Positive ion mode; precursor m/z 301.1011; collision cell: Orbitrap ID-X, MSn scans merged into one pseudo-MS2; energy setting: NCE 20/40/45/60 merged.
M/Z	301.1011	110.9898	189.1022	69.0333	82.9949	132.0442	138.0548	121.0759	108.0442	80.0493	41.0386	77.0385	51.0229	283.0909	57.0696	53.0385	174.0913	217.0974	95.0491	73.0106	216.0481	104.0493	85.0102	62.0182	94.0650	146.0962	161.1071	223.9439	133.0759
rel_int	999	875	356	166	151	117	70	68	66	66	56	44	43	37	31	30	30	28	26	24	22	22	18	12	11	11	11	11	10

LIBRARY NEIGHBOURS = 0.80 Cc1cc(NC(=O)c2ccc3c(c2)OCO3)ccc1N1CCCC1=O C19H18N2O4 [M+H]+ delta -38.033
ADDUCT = [M+H]+
FORMULA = C16H16N2O2S
DIAGNOSTIC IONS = 77.0385 = phenyl; 57.0696 = butyl cation
SMILES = Cc1cc(NC(=O)c2ccsc2)ccc1N1CCCC1=O
